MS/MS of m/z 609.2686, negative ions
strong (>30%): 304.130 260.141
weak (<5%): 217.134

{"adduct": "[2M-H]-", "formula": "C15H19N3O4", "name": "2-{[(6-carbamoylpyridin-3-yl)methyl]carbamoyl}-2-cyclopentylacetic acid", "smiles": "NC(=O)c1ccc(CNC(=O)C(C(=O)O)C2CCCC2)cn1", "instrument": "Bruker timsTOF Pro 2", "collision_energy": "20 eV", "ccs": "258.4"}
